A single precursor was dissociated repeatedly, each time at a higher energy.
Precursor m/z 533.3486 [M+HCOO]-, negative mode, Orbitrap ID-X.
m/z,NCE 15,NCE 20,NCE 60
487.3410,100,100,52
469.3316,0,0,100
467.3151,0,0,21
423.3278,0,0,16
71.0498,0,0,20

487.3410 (C30H47O5-) rules the low-energy spectrum, and 469.3316 (C30H45O4-) rules the high-energy one.
Q: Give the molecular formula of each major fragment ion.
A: 487.3410 C30H47O5-; 469.3316 C30H45O4-; 423.3278 C29H43O2-; 71.0498 C4H7O-
Q: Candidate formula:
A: C30H48O5
Q: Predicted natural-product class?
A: Terpenoids / Triterpenoids
Q: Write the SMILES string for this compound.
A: CC1CCC2(C(=O)O)CCC3(C)C(=CCC4C5(C)CC(O)C(O)C(C)(C)C5CCC43C)C2C1(C)O
Q: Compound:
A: Tormentic acid
